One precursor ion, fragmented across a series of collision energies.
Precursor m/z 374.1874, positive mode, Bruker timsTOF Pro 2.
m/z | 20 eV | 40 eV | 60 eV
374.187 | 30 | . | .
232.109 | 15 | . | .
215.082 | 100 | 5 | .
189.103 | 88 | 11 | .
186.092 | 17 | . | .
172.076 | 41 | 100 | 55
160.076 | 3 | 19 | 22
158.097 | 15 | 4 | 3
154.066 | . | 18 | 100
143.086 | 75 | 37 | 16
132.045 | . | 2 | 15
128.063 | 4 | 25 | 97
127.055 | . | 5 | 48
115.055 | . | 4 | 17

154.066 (C11H8N+) becomes the base peak at high energy, while 215.082 (C12H11N2O2+) holds that role at low energy.
Ion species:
[M+H]+
Proposed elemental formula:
C23H23N3O2
Annotated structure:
O=C(NCC1C2Cc3ccccc3C12)N1CCC2(C1)C(=O)Nc1ccccc12
